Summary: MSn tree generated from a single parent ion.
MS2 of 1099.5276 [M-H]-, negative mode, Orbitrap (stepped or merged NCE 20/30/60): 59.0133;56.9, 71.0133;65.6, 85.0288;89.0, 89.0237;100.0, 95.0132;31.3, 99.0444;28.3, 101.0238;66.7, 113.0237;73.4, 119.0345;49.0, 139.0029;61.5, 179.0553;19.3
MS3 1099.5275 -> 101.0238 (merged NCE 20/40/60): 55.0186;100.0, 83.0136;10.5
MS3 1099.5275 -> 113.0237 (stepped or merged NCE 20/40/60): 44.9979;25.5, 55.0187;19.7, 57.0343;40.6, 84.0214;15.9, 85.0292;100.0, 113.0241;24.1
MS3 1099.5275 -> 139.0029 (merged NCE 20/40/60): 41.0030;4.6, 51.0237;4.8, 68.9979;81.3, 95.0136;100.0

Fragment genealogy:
C54H83O23- -(C50H78O20)-> C4H5O3-
C54H83O23- -(C49H78O20)-> C5H5O3-
Formula: C54H84O23
Class: Organic oxygen compounds > Organooxygen compounds
Smiles: CC(=O)OC(C)C(C)C(=O)OCC12C3CC4(C)C(=CCC5C6(C)CCC(OC7OC(C(=O)O)C(OC8OC(CO)C(O)C(O)C8O)C(O)C7OC7OCC(O)C(O)C7O)C(C)(CO)C6CCC54C)C1CC(C)(C)C(O3)C2O
Name: Sodium aescinate
